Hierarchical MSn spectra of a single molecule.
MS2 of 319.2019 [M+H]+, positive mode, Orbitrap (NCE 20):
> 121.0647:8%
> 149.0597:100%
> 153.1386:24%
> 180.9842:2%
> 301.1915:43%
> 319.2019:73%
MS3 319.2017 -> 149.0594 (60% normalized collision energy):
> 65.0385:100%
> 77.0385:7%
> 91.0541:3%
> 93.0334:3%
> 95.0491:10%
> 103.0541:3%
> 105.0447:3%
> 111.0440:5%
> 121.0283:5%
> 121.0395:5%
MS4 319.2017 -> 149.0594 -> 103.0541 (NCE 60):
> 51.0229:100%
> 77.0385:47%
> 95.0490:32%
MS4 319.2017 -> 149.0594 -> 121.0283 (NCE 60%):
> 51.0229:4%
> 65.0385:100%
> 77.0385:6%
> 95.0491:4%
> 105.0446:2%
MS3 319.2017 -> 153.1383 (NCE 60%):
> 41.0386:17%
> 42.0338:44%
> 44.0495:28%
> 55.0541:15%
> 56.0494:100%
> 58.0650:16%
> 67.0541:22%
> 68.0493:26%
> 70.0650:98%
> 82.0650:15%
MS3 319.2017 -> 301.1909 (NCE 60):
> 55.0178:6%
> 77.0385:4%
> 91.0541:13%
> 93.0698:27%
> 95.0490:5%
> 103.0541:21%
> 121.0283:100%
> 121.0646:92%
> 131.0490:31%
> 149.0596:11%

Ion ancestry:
C18H27N2O3+ -(C9H18N2O)-> C9H9O2+ -(CH2O2)-> C8H7+
C18H27N2O3+ -(C9H18N2O)-> C9H9O2+ -(C2H4)-> C7H5O2+
C18H27N2O3+ -(C9H10O3)-> C9H17N2+
C18H27N2O3+ -(H2O)-> C18H25N2O2+
{"formula": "C18H26N2O3", "smiles": "CCOc1ccccc1C(=O)N1CCN(CC(O)C2CC2)CC1", "name": "(4-(2-cyclopropyl-2-hydroxyethyl)piperazin-1-yl)(2-ethoxyphenyl)methanone"}
